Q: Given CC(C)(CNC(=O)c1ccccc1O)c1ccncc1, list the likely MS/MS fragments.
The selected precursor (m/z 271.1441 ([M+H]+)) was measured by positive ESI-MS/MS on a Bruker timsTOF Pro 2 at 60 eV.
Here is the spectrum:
65.0393 (9), 77.0389 (3), 79.0423 (6), 80.0501 (4), 93.0341 (28), 106.0658 (100), 118.0661 (4), 119.0727 (4), 120.0815 (21), 121.0292 (69), 122.0973 (14), 134.0973 (3)
Collision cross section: 163.4
